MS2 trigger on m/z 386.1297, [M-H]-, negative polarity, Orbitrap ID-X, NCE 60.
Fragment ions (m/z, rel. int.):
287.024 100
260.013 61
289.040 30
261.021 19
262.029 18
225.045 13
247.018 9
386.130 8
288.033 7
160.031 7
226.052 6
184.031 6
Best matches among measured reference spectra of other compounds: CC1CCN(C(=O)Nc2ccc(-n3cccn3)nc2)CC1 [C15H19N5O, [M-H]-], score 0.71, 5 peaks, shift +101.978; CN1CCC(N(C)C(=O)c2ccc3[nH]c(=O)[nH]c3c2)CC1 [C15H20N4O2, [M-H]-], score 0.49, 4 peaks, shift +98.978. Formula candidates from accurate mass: C18H19ClFN7 (-1.2 ppm), C15H25ClF3N3OS (+2.8 ppm), C17H26ClN3O3S (-3.5 ppm); 54 CHNOPSFCl formulas within 5 ppm. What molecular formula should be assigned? C18H19ClFN7. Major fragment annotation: 289.040 C12H7ClFN6-; 287.024 C12H5ClFN6-. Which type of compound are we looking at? Benzene and substituted derivatives / Aniline and substituted anilines. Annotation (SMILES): CN1CCC(Nc2ncc3ncnc(Nc4ccc(F)c(Cl)c4)c3n2)CC1. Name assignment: Falnidamol.
